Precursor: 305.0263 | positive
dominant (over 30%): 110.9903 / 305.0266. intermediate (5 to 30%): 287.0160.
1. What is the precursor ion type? [M+H]+
2. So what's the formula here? C13H9ClN4OS
3. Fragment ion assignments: 287.0160 C13H8ClN4S+; 110.9903 C5H3OS+
4. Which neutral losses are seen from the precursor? H2O (water) to 287.0160
5. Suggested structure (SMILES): O=C(Nc1cc(Cl)ccc1-n1cncn1)c1cccs1
6. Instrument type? Bruker timsTOF Pro 2
7. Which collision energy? 20 eV
8. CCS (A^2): 167.2
